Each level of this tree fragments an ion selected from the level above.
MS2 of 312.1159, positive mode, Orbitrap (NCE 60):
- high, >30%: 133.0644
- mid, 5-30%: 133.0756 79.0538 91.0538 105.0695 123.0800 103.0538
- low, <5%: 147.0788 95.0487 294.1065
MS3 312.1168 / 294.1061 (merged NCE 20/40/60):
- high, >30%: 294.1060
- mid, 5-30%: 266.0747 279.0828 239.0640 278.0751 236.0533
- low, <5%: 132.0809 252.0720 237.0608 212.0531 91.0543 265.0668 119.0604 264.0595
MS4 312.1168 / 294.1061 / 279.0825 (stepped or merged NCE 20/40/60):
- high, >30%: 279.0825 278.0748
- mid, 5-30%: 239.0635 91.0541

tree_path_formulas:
C17H18N3OS+, minus H2O gives C17H16N3S+, minus CH3 gives C16H13N3S+
Q: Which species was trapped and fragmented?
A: [M+H]+
Q: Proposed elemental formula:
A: C17H17N3OS
Q: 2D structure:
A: CCc1ccc(C(=O)Nc2cc(-c3ccn[nH]3)sc2C)cc1
Q: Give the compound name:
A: 4-ETHYL-N-[2-METHYL-5-(1H-PYRAZOL-5-YL)THIOPHEN-3-YL]BENZAMIDE
